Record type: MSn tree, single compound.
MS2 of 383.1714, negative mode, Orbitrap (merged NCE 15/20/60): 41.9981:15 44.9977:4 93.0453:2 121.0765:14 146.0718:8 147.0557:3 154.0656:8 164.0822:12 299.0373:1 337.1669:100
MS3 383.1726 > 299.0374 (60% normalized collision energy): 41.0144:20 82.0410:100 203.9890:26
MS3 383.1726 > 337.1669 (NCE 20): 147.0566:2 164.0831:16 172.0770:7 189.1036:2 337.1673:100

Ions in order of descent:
C20H23N4O4- -(CH2O2)-> C19H21N4O2-
Q: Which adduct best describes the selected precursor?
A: [M+HCOO]-
Q: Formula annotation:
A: C19H22N4O2
Q: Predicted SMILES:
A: O=C(NC(CO)Cc1c[nH]c2ccccc12)C1CCc2nccn2C1
